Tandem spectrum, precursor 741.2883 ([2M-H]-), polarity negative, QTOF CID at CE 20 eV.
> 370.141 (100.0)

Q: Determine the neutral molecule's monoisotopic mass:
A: 371.1481
Q: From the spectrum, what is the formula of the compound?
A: C19H21N3O5
Q: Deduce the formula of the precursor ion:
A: C38H41N6O10-
Q: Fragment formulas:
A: 370.141 C19H20N3O5-
